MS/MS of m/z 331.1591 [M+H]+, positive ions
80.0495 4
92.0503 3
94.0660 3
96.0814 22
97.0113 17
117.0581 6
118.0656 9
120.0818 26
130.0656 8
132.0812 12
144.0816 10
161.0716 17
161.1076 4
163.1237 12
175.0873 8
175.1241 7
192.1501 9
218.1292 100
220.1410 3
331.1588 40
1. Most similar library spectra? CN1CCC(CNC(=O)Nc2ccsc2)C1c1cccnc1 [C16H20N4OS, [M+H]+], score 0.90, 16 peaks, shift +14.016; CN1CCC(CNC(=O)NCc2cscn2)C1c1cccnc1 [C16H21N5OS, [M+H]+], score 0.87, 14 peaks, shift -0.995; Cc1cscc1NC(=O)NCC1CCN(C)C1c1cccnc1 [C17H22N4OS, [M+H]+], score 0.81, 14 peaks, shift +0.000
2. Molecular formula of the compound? C17H22N4OS
3. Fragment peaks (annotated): 218.1292 C12H16N3O+, 163.1237 C10H15N2+, 161.0716 C9H9N2O+, 144.0816 C10H10N+, 132.0812 C9H10N+, 120.0818 C8H10N+, 97.0113 C5H5S+, 96.0814 C6H10N+
4. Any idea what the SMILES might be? CN1CCC(CNC(=O)NCc2ccsc2)C1c1cccnc1
5. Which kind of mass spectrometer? Bruker timsTOF Pro 2
6. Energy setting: 20/40/60 eV combined
7. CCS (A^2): 177.2
